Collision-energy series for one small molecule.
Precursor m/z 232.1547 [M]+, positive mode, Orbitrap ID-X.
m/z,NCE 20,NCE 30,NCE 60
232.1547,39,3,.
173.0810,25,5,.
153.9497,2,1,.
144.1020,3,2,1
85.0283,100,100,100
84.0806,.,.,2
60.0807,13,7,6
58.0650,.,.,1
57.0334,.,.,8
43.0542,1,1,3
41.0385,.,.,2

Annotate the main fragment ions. 173.0810 C8H13O4+, 85.0283 C4H5O2+, 60.0807 C3H10N+. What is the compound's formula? C11H22NO4+. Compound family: Lipids and lipid-like molecules > Fatty Acyls > Fatty acid esters. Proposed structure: C[N+](C)(C)CC(CC(=O)O)OC(=O)C(C)C. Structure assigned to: Isobutyryl-L-carnitine.
